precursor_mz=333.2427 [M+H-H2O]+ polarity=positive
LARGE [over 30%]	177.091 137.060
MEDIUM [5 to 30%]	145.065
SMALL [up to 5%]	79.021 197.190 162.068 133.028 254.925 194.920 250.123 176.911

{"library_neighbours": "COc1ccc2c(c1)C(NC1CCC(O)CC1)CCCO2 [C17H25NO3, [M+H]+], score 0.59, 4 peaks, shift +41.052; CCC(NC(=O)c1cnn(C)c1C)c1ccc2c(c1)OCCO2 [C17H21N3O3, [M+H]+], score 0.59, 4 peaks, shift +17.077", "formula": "C21H34O4", "smiles": "C(CCCC)CCCCC(O)CC(=O)CCc1ccc(O)c(OC)c1", "name": "10-Gingerol", "main_genus": "Zingiber", "instrument": "Orbitrap ID-X", "collision_energy": "NCE 20"}
